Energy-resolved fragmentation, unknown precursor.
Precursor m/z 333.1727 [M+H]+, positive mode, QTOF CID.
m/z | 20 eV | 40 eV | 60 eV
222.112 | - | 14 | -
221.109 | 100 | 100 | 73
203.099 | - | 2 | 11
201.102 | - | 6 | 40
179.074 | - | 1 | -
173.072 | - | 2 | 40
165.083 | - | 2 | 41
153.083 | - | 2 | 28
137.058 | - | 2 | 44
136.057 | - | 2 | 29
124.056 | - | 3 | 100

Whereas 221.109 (C12H14FN2O+) is the most intense fragment under gentle conditions, 124.056 (C7H7FN+) prevails under harsh ones.
1. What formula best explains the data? C17H21FN4O2
2. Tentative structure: CC(C)c1noc(C(C)Nc2ccc(F)c(N3CCCC3=O)c2)n1
